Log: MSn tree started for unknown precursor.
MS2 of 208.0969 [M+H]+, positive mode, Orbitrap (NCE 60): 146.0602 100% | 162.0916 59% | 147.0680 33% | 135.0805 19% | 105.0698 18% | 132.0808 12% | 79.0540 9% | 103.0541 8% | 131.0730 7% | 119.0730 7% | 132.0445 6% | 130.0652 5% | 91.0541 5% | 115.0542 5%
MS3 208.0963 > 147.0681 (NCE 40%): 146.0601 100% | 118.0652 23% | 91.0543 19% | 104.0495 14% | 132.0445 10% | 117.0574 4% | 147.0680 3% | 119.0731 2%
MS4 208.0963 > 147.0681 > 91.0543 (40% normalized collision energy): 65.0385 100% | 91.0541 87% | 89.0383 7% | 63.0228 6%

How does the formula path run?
C11H14NO3+ -(C2H5O2)-> C9H9NO+ -(C2H2NO)-> C7H7+
1. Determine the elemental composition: C11H13NO3
2. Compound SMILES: COc1cccc2c1CCNC2C(=O)O
